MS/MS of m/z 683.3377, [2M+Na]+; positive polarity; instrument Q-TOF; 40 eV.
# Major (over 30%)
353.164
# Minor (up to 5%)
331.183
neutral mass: 330.1744
formula: C19H23FN2O2
